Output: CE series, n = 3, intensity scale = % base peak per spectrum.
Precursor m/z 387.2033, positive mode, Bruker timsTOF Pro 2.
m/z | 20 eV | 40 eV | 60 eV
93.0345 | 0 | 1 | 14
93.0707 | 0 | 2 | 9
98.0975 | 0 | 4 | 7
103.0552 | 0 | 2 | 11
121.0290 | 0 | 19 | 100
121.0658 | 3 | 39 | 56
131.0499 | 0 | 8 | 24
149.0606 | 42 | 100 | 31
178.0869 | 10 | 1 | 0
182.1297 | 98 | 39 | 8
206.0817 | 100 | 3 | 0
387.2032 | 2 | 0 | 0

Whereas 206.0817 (C11H12NO3+) is the most intense fragment under gentle conditions, 121.0290 (C7H5O2+) prevails under harsh ones.
Adduct: [M+H]+
Fragments: 206.0817 C11H12NO3+; 182.1297 C9H16N3O+; 149.0606 C9H9O2+; 131.0499 C9H7O+; 121.0658 C8H9O+; 121.0290 C7H5O2+; 103.0552 C8H7+; 93.0345 C6H5O+
Formula: C20H26N4O4
Smiles: CCOc1ccccc1C(=O)NCC(=O)N1CCC(C)(c2nc(C)no2)CC1
